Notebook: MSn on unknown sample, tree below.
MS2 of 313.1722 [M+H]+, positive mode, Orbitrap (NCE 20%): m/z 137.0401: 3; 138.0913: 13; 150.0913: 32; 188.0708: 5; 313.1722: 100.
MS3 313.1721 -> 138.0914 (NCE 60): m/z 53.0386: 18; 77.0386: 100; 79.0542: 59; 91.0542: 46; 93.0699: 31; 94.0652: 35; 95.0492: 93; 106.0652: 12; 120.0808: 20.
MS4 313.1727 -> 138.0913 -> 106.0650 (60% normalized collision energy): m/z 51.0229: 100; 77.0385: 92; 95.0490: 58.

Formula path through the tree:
C16H23F2N2O2+ -(C8H11F2NO)-> C8H12NO+ -(CH4O)-> C7H8N+
- Molecular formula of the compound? C16H22F2N2O2
- Write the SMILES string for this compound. COc1nc(C)cc(C)c1CNC(=O)C1CCC(F)(F)CC1
